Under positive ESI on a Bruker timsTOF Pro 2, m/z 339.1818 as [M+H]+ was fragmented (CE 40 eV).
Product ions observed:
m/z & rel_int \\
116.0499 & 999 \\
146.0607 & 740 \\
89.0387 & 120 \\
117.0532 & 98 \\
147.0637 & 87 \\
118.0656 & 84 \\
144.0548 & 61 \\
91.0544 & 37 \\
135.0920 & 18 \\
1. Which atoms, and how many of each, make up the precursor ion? C19H23N4O2+
2. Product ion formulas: 146.0607 C9H8NO+; 144.0548 C8H6N3+; 118.0656 C8H8N+; 116.0499 C8H6N+; 89.0387 C7H5+
3. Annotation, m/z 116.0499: C8H6N+
4. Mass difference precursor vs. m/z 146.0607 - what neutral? C10H15N3O
5. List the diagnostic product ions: 91.0544 = benzyl/tropylium
6. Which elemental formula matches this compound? C19H22N4O2
7. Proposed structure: COc1cc(C#N)ccc1Cn1nc(C)c(C2CCCC(=O)N2)c1C
